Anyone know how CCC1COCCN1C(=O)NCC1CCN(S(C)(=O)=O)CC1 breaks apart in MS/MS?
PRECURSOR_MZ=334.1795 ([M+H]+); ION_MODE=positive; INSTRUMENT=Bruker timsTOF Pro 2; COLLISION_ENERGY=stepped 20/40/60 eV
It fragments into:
intense: 116.107 [C6H14NO+]	142.087 [C7H12NO2+] | moderate: 70.029 [C3H4NO+]	72.045 [C3H6NO+]	88.040 [C3H6NO2+]	100.040 [C4H6NO2+]	219.080 [C8H15N2O3S+]	334.180 [C14H28N3O4S+] | faint: 98.097 [C6H12N+]	176.075 [C7H14NO2S+]
CCS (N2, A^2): 254.2
